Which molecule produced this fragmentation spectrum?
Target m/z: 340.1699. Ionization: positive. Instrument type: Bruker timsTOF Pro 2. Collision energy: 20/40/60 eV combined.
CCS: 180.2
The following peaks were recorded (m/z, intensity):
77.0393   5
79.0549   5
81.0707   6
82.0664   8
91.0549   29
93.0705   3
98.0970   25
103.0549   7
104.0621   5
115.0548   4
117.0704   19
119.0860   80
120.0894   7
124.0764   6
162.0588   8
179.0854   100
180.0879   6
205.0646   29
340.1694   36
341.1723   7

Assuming [M+H]+, what neutral mass results? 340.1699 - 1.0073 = 339.1626 Da.
Taking C16H25N3O3S from the 41 candidates at 10 ppm (+2.8 ppm error, RDBE 6).
Sub-formulas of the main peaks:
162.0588 C6H12NO2S+, loss of C10H14N2O
119.0860 C9H11+, loss of C7H15N3O3S
117.0704 C9H9+, loss of C7H17N3O3S
98.0970 C6H12N+, loss of C10H14N2O3S
91.0549 C7H7+, loss of C9H19N3O3S; benzyl/tropylium
Structural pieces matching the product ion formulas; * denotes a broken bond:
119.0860 *Cc1ccccc1CC
117.0704 *Cc1ccccc1CC
98.0970 *CC1CCN(*)CC1
Structure: CCc1ccccc1CNC(=O)N1CCC(CS(N)(=O)=O)CC1 (C16H25N3O3S).
